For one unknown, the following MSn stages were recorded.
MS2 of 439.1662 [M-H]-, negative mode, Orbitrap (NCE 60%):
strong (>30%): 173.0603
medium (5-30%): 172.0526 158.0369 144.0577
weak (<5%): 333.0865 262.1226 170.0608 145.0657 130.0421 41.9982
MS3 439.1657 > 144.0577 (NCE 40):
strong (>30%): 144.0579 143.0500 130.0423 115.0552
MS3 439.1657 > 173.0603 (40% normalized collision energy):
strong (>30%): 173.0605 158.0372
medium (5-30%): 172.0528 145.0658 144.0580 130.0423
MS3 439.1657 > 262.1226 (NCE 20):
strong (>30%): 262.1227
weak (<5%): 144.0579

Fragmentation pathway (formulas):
C27H23N2O4- -(C17H15N2O3)-> C10H8O-
C27H23N2O4- -(C16H14N2O2)-> C11H9O2-
C27H23N2O4- -(C9H7NO3)-> C18H16NO-
FORMULA	C27H24N2O4
SMILES	Cc1cc(O)cc(C)c1C=C1C(=O)N(Cc2ccccc2)C(=O)N(Cc2ccccc2)C1=O
